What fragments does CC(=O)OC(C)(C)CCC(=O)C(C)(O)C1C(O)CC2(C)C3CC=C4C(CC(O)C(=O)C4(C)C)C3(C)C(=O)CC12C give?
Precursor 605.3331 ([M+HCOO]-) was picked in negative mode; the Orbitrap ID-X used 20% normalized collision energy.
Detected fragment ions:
59.0134	100
481.2959	10
499.3066	8
541.3176	3
559.3278	16
